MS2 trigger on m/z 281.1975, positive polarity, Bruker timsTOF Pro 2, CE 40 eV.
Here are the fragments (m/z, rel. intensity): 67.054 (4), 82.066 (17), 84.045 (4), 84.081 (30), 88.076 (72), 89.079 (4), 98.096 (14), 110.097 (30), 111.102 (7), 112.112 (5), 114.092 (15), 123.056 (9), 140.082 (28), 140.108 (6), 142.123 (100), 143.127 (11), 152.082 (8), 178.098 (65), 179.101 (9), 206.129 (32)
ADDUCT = [M+H]+
NEUTRAL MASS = 280.1899
PRECURSOR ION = C14H25N4O2+
FRAGMENTS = 206.129 C11H16N3O+, 178.098 C9H12N3O+, 142.123 C8H16NO+, 140.082 C6H10N3O+, 110.097 C7H12N+, 88.076 C4H10NO+, 84.081 C5H10N+, 82.066 C5H8N+
DIAGNOSTIC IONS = 84.081 = tetrahydropyridinium (piperidine type)
FORMULA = C14H24N4O2
RDBE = 5
GROUPS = methoxy; tertiary amine; aniline nitrogen; piperidine; pyrimidine
SMILES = C1CN(CCOC)CCC1Nc1nc(C)cc(OC)n1
